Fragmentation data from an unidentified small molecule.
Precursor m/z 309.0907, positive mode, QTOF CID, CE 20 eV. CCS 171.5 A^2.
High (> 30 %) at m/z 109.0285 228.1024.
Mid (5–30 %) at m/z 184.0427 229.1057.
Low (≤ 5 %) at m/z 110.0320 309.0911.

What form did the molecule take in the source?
[M+H]+
Formula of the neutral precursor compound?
C14H16N2O4S
Suggested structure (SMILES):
Cc1occc1C(=O)NCc1ccc(CS(N)(=O)=O)cc1
